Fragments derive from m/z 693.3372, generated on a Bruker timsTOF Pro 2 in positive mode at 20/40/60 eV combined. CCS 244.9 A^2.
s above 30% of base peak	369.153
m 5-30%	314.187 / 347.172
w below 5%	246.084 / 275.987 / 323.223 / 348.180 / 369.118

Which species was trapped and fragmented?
[2M+H]+
Neutral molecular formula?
C17H22N4O4
